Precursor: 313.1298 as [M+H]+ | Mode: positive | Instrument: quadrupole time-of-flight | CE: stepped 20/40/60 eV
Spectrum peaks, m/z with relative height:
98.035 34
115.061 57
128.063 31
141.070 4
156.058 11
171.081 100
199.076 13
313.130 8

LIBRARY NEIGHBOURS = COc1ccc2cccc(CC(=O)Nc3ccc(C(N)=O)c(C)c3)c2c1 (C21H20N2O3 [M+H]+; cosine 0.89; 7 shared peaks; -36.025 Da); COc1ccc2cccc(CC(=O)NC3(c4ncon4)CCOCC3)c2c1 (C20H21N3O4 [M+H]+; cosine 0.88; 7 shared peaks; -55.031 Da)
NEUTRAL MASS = 312.1222
FORMULA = C16H16N4O3
FRAGMENTS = 199.076 C13H11O2+; 171.081 C12H11O+; 128.063 C10H8+; 115.061 C3H7N4O+; 98.035 C3H4N3O+
SMILES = COc1ccc2cccc(CC(=O)NCc3n[nH]c(=O)[nH]3)c2c1
NAME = 2-(7-methoxynaphthalen-1-yl)-N-[(5-oxo-4,5-dihydro-1H-1,2,4-triazol-3-yl)methyl]acetamide
